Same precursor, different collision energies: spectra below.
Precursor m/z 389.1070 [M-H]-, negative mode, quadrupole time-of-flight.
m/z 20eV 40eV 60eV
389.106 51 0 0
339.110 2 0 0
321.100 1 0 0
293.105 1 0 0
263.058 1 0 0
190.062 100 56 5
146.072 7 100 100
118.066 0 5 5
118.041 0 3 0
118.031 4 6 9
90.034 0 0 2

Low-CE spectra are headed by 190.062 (C9H8N3O2-); high-CE spectra are headed by 146.072 (C8H8N3-).
1. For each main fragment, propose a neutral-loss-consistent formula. 190.062 C9H8N3O2-, 146.072 C8H8N3-
2. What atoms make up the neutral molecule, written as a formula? C18H16F2N4O4
3. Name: {[2-(difluoromethoxy)phenyl]carbamoyl}methyl 1-ethyl-1H-1,2,3-benzotriazole-5-carboxylate
4. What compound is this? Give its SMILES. CCn1nnc2cc(C(=O)OCC(=O)Nc3ccccc3OC(F)F)ccc21
